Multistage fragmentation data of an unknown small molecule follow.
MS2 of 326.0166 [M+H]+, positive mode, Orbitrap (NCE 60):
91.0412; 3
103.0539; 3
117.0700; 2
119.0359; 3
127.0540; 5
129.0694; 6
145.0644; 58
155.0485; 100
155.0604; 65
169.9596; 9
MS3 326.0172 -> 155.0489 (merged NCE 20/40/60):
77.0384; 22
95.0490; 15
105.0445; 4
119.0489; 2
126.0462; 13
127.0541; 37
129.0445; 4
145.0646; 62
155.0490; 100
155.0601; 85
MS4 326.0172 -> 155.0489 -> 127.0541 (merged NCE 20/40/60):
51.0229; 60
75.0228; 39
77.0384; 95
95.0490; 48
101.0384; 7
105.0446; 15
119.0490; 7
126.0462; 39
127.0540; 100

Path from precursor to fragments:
C17H13BrNO+ -(C6H6BrN)-> C11H7O+ -(CO)-> C10H7+
formula	C17H12BrNO
smiles	O=C(Nc1ccccc1Br)c1cccc2ccccc12
